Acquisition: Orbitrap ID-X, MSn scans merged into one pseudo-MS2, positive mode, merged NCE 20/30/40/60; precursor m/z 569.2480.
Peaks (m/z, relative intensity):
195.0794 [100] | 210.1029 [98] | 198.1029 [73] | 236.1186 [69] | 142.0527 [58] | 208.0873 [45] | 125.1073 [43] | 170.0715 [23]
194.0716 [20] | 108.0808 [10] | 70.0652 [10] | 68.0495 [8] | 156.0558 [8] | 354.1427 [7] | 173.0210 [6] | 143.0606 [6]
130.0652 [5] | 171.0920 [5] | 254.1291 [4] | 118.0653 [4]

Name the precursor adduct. [M+H]+. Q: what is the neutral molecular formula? C29H31F3N6O3. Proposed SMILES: c1(C2(O)CCC(NC3CCN(C(=O)CNC(=O)c4cccc(C(F)(F)F)c4)C3)CC2)ccc(-c2ncccn2)cn1.
